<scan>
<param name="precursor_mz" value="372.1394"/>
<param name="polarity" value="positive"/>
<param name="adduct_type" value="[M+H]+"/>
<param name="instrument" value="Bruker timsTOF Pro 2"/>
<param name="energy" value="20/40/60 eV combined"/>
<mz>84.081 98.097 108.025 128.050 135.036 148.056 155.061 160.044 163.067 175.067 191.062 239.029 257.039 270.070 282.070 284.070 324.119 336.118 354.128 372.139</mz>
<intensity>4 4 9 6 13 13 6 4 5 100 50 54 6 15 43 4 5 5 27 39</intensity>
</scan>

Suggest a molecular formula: C16H22FN3O4S. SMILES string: Cc1cnn(-c2ccc(S(=O)(=O)N(C)CC(C)(CO)CO)cc2F)c1. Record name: 2-methyl-2-{[N-methyl-3-fluoro-4-(4-methyl-1H-pyrazol-1-yl)benzenesulfonamido]methyl}propane-1,3-diol.
